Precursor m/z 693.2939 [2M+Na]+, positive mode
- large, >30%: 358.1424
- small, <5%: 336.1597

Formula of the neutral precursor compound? C21H21NO3
Which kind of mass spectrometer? Bruker timsTOF Pro 2
Which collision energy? 20/40/60 eV combined
Collision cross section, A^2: 243.6
